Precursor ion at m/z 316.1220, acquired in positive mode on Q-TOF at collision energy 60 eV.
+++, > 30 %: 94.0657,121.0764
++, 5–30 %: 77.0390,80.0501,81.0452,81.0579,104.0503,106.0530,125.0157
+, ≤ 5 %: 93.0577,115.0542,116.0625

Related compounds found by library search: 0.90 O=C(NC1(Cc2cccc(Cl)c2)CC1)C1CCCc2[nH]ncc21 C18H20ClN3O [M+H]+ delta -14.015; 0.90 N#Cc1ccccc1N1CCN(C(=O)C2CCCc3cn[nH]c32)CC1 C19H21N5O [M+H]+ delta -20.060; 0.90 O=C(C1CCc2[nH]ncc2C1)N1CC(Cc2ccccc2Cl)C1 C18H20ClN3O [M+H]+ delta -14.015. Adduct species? [M+H]+. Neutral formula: C17H18ClN3O. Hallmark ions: 125.0157 = chlorobenzyl; 77.0390 = phenyl. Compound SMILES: O=C(C1CCCc2[nH]ncc21)N1CC(c2cccc(Cl)c2)C1. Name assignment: 4-[3-(3-chlorophenyl)azetidine-1-carbonyl]-4,5,6,7-tetrahydro-1H-indazole.
